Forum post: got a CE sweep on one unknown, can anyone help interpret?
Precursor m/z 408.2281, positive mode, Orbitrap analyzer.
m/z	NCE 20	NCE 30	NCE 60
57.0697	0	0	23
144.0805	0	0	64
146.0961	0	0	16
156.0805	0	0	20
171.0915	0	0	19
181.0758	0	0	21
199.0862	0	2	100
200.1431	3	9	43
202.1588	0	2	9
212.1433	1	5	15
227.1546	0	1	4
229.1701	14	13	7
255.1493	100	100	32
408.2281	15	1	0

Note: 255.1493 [C16H19N2O+] is the top peak at low CE, replaced by 199.0862 [C12H11N2O+] once the energy is high.
1. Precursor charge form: [M+H]+
2. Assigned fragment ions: 255.1493 C16H19N2O+, 229.1701 C15H21N2+, 212.1433 C15H18N+, 200.1431 C14H18N+, 199.0862 C12H11N2O+, 181.0758 C12H9N2+, 171.0915 C11H11N2+, 156.0805 C11H10N+
3. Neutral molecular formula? C24H29N3O3
4. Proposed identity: N-(2,5-dimethoxyphenyl)-1-isobutyl-1,3,4,6-tetrahydro-5H-azepino[5,4,3-cd]indole-5-carboxamide
5. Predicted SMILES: COc1ccc(OC)c(NC(=O)N2CCc3cn(CC(C)C)c4cccc(c34)C2)c1
